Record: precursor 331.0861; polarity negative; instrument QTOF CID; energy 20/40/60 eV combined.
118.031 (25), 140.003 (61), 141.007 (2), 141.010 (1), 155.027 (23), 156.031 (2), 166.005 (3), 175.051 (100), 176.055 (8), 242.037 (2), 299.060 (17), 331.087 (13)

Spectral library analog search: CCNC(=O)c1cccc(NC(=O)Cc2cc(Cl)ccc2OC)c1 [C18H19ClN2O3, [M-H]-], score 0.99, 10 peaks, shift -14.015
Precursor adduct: [M-H]-
Formula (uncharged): C17H17ClN2O3
Peak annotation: 175.051 C9H7N2O2-, 140.003 C7H5ClO-, 118.031 C7H4NO-
Calc. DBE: 10
Structure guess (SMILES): CNC(=O)c1cccc(NC(=O)Cc2cc(Cl)ccc2OC)c1
Record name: 3-[2-(5-chloro-2-methoxyphenyl)acetamido]-N-methylbenzamide
